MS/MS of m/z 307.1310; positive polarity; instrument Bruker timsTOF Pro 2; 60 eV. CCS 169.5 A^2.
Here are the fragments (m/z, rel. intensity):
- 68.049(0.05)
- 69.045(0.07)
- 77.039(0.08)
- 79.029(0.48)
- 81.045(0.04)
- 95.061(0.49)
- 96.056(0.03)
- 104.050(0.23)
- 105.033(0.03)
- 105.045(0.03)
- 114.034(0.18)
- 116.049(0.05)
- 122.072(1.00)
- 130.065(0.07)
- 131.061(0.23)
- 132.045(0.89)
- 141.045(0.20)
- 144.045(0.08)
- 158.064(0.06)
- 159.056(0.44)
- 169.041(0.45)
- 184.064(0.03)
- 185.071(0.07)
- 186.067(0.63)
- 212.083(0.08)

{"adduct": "[M+H]+", "formula": "C16H14N6O", "smiles": "c1ccc2c(c1)oc1c(NCCNc3cnccn3)ncnc12"}
